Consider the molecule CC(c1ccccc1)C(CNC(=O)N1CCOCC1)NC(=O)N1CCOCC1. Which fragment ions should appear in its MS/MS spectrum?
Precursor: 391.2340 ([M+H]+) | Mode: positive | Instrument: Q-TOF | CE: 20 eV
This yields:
88.076; 0.15 | 114.055; 0.33 | 304.166; 1.00 | 391.234; 0.04
